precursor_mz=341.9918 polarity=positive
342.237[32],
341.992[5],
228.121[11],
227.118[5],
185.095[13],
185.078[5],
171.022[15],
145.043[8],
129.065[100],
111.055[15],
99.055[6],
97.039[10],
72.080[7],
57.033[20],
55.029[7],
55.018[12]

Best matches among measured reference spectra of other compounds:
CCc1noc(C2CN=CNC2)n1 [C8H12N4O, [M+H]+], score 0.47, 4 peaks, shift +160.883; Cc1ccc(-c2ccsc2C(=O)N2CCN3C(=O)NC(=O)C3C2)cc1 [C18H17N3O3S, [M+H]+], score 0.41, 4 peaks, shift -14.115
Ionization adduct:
[M+H]+
What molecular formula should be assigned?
C12H12BrN3O2S
Top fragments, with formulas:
171.022 C6H7N2O2S+, 145.043 C5H9N2OS+, 99.055 C4H7N2O+, 97.039 C4H5N2O+, 55.029 C2H3N2+
Structure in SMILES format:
CCc1nnc(SCC(=O)Nc2cccc(Br)c2)o1
Instrument:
Orbitrap ID-X
Which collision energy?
NCE 30
